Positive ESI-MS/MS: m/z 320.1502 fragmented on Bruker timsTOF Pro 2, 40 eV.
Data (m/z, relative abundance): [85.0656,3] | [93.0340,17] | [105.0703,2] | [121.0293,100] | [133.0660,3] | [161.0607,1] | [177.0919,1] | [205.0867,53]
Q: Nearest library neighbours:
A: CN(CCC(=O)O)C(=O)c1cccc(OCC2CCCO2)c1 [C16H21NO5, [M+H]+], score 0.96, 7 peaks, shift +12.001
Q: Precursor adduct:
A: [M+H]+
Q: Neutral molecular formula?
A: C17H21NO5
Q: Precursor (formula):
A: C17H22NO5+
Q: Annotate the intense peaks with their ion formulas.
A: 205.0867 C12H13O3+, 121.0293 C7H5O2+, 93.0340 C6H5O+
Q: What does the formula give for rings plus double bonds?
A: 8
Q: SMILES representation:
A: C1CCC(COc2cccc(C(=O)N3CCCC3C(=O)O)c2)O1
Q: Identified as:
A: 1-{3-[(oxolan-2-yl)methoxy]benzoyl}pyrrolidine-2-carboxylic acid
